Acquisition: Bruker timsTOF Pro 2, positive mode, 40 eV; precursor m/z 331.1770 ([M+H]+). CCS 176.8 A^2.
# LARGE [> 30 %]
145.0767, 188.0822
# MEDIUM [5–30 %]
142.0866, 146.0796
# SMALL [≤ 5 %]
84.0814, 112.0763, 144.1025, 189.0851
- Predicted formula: C17H22N4O3
- What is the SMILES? COC(=O)C1CCCN(C(=O)NCc2nc3ccccc3n2C)C1
